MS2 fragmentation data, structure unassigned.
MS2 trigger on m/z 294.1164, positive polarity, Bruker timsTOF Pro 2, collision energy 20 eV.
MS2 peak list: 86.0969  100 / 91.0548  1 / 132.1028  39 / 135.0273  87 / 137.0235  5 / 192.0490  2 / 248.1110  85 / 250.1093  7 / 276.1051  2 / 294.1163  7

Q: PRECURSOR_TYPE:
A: [M+H-CH3OH]+
Q: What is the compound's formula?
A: C16H23NO4S
Q: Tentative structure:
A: COCCS(=O)(=O)c1ccc(C(=O)N2CCCC(C)C2)cc1
